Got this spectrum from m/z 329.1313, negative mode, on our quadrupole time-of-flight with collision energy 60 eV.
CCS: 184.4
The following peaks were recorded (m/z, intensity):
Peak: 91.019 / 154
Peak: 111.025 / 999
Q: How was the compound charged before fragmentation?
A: [M-H]-
Q: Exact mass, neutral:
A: 330.1380
Q: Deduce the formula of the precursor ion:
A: C18H18FN2O3-
Q: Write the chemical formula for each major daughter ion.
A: 111.025 C6H4FO-; 91.019 C6H3O-
Q: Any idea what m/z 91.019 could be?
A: C6H3O-
Q: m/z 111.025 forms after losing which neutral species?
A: C12H14N2O2
Q: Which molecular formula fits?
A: C18H19FN2O3
Q: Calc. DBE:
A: 10
Q: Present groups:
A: carboxylic acid; tertiary amine; benzene ring; pyridine; piperidine; aryl fluoride
Q: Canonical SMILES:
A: O=C(O)c1cccnc1CN1CCC(Oc2ccc(F)cc2)CC1
